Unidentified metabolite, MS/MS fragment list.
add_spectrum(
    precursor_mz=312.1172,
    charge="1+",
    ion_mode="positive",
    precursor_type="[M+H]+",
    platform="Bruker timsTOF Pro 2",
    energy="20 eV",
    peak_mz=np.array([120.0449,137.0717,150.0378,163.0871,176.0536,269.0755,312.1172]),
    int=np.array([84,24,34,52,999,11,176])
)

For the [M+H]+ case the neutral comes to 312.1172 - 1.0073 = 311.1099 Da.
There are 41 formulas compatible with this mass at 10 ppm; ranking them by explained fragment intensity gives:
C17H17N3OS +2.2 ppm, 100%
C14H15F2N3O3 +5.7 ppm, 100%
C11H20Cl2FN5 +6.2 ppm, 100%
C10H14FN9S +7.2 ppm, 100%
Tie-break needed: C17H17N3OS = C14H15F2N3O3 on fragment coverage. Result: C17H17N3OS (+2.2 ppm, RDBE 11).
The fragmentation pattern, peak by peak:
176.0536 C10H10NS+, loss of C7H8N2O
163.0871 C9H11N2O+, loss of C8H7NS
150.0378 C8H8NS+, loss of C9H10N2O
120.0449 C7H6NO+, loss of C10H12N2S
The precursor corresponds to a C17H17N3OS species with structure Cc1ncccc1C(=O)NC(C)Cc1nc2ccccc2s1.
